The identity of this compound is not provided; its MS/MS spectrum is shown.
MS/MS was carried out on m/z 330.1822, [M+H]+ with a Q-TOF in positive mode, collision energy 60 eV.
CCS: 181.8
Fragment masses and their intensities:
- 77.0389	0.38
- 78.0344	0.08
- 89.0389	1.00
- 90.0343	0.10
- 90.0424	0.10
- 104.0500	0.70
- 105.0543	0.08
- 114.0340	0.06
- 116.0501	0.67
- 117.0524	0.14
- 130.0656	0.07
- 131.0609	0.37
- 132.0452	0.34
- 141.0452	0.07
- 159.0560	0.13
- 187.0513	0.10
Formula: C18H23N3O3
Groups: amide; pyridine; morpholine
Smiles: CC1CN(C(=O)c2cc(C3CC3)nc3onc(C(C)C)c23)CCO1
